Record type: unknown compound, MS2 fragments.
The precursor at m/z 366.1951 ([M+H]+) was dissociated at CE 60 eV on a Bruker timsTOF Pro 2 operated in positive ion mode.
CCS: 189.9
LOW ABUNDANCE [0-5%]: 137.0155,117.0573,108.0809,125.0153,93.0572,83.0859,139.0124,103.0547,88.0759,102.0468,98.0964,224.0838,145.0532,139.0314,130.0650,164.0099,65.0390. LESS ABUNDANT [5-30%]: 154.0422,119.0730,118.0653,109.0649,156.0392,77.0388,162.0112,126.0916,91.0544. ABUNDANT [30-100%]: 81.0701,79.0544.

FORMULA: C19H28ClN3O2
NAME: 3-amino-N-[2-(2-chlorophenyl)-2-(morpholin-4-yl)ethyl]cyclohexane-1-carboxamide
SMILES: NC1CCCC(C(=O)NCC(c2ccccc2Cl)N2CCOCC2)C1
